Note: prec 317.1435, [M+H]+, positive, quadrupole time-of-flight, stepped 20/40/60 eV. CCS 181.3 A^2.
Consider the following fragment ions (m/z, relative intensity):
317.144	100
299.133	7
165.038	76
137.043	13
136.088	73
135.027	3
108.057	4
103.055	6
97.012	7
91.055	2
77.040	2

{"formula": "C16H20N4OS", "smiles": "O=C(NCCc1nnc2n1CCC2)c1csc2c1CCCC2"}
